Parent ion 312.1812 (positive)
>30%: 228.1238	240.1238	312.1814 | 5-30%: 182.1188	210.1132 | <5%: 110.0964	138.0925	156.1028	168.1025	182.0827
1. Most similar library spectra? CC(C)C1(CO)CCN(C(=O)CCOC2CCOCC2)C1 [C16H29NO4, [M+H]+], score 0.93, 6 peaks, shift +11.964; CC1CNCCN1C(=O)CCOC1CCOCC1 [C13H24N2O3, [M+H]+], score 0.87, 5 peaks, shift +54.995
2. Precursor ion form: [M+H]+
3. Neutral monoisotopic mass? 311.1733
4. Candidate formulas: C16H25NO5 (+2.1 ppm), C17H21N5O (-2.2 ppm), C14H22FN5O2 (-5.9 ppm), C9H22FN7O4 (+7.0 ppm), C13H29NO5S (-8.7 ppm); 19 CHNOPSFCl formulas within 10 ppm
5. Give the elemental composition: C16H25NO5
6. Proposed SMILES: C1CCC2(C(=O)O)CN(C(=O)CCOC3CCOCC3)CC12
7. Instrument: Bruker timsTOF Pro 2
8. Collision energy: 20 eV
9. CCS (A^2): 177.1
